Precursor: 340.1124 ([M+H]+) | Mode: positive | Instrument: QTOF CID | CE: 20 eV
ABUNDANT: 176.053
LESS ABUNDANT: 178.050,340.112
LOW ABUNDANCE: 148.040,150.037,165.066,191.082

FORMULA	C18H17N3O2S
SMILES	CC(Cc1nc2ccccc2s1)NC(=O)c1ccc(C(N)=O)cc1
